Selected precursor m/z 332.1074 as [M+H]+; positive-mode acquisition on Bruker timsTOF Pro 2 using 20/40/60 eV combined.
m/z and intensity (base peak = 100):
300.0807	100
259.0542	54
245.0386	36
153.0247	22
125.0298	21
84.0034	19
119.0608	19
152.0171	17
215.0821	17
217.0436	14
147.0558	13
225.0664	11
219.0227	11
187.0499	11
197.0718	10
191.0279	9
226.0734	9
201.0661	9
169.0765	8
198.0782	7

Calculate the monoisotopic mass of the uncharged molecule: 331.0991. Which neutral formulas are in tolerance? C16H17N3O3S (+3.2 ppm), C14H19FNO5P (+4.9 ppm), C11H17F4N3O2S (+7.1 ppm), C9H20ClFN5O3P (+7.5 ppm), C13H18F5NOS (-8.5 ppm); 68 CHNOPSFCl formulas within 10 ppm. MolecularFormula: C16H17N3O3S. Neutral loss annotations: CH4O (methanol) to 300.0807. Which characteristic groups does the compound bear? amide, lactam, methoxy, benzene ring, thiazole. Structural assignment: c1(C(C)OC)nc(C)c(C(=O)N2CC(=O)Nc3ccccc32)s1.
